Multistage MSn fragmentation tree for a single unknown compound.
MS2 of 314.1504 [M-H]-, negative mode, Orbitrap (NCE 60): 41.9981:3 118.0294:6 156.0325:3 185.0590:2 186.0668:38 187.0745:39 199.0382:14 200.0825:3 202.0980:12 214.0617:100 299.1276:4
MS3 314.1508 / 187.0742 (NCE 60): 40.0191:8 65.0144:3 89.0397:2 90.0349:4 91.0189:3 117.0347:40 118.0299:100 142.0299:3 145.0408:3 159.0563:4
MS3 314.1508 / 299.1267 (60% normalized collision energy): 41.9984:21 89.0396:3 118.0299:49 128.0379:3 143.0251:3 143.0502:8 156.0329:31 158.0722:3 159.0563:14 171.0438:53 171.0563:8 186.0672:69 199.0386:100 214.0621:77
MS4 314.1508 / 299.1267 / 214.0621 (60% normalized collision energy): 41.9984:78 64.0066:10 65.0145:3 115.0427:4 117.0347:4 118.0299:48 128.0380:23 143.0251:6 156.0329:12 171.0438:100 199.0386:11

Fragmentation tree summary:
C17H20N3O3-, minus C7H11O2 gives C10H9N3O-
C17H20N3O3-, minus CH3 gives C16H17N3O3-, minus C5H9O gives C11H8N3O2-
formula: C17H21N3O3
smiles: c1(-c2cc(NC(=O)C3CCOCC3)n(C)n2)cccc(OC)c1
